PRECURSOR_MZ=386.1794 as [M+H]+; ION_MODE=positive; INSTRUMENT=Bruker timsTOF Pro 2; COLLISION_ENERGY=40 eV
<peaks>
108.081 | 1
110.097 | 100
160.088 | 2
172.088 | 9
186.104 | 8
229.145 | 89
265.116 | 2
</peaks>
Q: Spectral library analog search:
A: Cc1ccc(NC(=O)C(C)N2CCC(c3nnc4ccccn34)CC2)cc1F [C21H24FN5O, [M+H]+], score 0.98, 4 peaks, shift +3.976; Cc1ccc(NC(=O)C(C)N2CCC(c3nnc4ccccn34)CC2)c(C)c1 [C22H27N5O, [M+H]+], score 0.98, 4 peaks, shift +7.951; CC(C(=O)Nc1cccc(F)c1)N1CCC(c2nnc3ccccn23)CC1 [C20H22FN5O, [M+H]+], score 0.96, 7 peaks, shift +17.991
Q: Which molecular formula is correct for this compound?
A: C20H21F2N5O
Q: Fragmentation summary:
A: 110.097 C7H12N+
Q: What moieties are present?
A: amide; tertiary amine; benzene ring; pyridine; piperidine; aryl fluoride
Q: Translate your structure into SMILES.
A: CC(C(=O)Nc1ccc(F)cc1F)N1CCC(c2nnc3ccccn23)CC1
